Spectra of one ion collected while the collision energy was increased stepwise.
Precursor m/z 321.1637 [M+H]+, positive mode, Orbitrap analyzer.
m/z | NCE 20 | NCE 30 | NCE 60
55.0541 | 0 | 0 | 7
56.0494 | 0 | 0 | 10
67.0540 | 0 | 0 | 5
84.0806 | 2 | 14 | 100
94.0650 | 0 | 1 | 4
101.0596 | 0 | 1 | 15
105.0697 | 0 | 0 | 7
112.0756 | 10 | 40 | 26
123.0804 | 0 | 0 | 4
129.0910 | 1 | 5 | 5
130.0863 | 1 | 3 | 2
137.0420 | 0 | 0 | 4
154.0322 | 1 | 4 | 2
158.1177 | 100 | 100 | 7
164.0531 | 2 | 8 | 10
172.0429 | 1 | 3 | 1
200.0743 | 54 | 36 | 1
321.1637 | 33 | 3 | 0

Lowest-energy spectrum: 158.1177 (C8H16NO2+) on top. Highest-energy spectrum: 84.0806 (C5H10N+) on top.
Annotate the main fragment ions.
200.0743 C9H14NO2S+; 164.0531 C9H10NS+; 158.1177 C8H16NO2+; 112.0756 C6H10NO+; 101.0596 C5H9O2+; 84.0806 C5H10N+
Which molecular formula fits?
C17H24N2O2S
What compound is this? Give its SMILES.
c1c(C)cc(NC(=S)N2CCCC(C(=O)OCC)C2)cc1C
